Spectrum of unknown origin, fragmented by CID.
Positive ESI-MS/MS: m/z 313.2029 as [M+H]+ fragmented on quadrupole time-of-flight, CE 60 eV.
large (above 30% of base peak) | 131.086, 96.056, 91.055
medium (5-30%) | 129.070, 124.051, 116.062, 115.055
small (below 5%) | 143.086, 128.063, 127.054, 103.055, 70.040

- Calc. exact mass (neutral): 312.1950
- Which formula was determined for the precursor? C18H25N4O+
- Write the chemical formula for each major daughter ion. 131.086 C10H11+, 129.070 C10H9+, 128.063 C10H8+, 124.051 C5H6N3O+, 116.062 C9H8+, 115.055 C9H7+, 96.056 C4H6N3+, 91.055 C7H7+
- Interpret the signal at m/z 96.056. C4H6N3+
- Interpret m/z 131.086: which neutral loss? C8H14N4O
- Are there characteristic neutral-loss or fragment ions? 91.055 = benzyl/tropylium
- Assigned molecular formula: C18H24N4O
- Double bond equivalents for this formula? 9
- List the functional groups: amide, benzene ring
- Putative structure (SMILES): CC(C)c1ccc2c(c1)C(NC(=O)CCc1nnc[nH]1)CCC2
